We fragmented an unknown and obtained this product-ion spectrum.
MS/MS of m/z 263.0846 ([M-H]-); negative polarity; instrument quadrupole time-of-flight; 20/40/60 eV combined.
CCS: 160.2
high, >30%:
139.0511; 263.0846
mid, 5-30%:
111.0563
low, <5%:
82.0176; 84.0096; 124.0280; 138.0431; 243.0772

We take [M-H]-, so the intact neutral weighs 263.0846 + 1.0073 = 264.0919 Da.
Mass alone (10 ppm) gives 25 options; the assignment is C13H13FN2O3, error +3.2 ppm, RDBE 8.
Annotated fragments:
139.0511 C6H7N2O2-, loss of C7H5FO
111.0563 C5H7N2O-, loss of C8H5FO2
82.0176 C3H2N2O-, loss of C10H10FO2
For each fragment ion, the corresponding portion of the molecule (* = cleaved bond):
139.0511 *C1NC(=O)C2(CC2)NC1=O
We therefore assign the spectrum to O=C1NC2(CC2)C(=O)NC1Cc1ccc(O)c(F)c1, a compound of formula C13H13FN2O3.
